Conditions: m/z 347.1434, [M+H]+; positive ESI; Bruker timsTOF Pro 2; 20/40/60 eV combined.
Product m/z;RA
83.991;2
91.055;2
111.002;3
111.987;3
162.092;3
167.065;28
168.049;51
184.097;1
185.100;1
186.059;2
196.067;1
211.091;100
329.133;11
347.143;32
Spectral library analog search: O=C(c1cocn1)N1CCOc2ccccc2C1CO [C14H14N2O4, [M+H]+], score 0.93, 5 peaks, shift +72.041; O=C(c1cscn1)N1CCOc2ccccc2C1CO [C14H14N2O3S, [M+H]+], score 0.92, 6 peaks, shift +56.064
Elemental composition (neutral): C18H22N2O3S
Major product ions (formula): 329.133 C18H21N2O2S+, 211.091 C10H15N2OS+, 168.049 C8H10NOS+, 167.065 C8H11N2S+, 111.987 C4H2NOS+
Contained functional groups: amide, alcohol, benzene ring, thiazole
Candidate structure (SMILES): CC(C)(C)c1nc(C(=O)N2CCOc3ccccc3C2CO)cs1
Proper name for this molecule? [4-(2-tert-butyl-1,3-thiazole-4-carbonyl)-2,3,4,5-tetrahydro-1,4-benzoxazepin-5-yl]methanol
